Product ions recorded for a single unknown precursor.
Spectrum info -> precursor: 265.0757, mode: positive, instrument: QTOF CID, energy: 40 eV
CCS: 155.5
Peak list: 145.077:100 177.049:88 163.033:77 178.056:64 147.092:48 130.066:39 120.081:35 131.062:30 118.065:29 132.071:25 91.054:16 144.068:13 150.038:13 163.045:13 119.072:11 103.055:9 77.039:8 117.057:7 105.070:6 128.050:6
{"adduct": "[M+H]+", "neutral_mass": "264.0681", "precursor_ion": "C11H13N4O2S+", "fragments": "105.070 C8H9+, 103.055 C8H7+, 91.054 C7H7+, 77.039 C6H5+", "diagnostic_ions": "77.039 = phenyl", "formula": "C11H12N4O2S", "rdbe": "8", "groups": "carboxylic acid, thioether, benzene ring", "smiles": "Cc1ccc(C)c(-n2nnnc2SCC(=O)O)c1"}
